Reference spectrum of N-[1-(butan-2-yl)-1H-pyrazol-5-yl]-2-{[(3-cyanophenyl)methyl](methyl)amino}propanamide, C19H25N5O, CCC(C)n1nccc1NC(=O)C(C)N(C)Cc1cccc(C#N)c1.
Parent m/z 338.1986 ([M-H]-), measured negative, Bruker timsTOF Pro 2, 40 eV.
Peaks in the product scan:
82.0411 / 100 "C3H4N3-",
108.0567 / 3 "C5H6N3-",
116.0509 / 3 "C8H6N-",
138.1040 / 33 "C7H12N3-",
164.0828 / 5 "C8H10N3O-",
178.0977 / 2 "C9H12N3O-"
Collision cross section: 189.1
